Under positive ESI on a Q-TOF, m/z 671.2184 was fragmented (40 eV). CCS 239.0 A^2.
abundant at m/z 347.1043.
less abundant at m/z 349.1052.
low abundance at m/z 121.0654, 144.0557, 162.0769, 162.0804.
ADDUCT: [2M+Na]+
FORMULA: C15H20N2O4S
SMILES: CCCc1noc(C(C)S(=O)(=O)Cc2cccc(OC)c2)n1
